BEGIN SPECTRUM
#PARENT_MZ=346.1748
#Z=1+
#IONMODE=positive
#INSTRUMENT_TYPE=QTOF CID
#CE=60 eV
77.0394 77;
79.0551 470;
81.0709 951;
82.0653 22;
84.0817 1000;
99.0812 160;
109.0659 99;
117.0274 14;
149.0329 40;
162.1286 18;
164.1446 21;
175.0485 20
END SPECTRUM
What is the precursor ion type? [M+H]+. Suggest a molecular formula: C16H22F3N3O2. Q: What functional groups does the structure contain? amide, alcohol, piperidine, pyrazole, trifluoromethyl. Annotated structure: FC(F)(F)c1ccn(C2CCCN(C(=O)C3(O)CCCCC3)C2)n1.
